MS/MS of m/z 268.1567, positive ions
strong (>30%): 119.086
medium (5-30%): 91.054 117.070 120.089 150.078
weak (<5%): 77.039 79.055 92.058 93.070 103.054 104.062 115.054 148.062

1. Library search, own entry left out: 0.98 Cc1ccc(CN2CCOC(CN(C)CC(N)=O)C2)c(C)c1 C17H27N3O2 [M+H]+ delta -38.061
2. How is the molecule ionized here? [M+H]+
3. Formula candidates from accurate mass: C15H17N5 (+3.8 ppm), C10H23FN3O2P (-6.6 ppm), C12H21N5S (-8.8 ppm); 14 CHNOPSFCl formulas within 10 ppm
4. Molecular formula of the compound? C15H17N5
5. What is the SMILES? Cc1ccc(C)c(CN(C)c2ncnc3[nH]ncc23)c1
6. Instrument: Bruker timsTOF Pro 2
7. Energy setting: 40 eV
8. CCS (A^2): 163.2
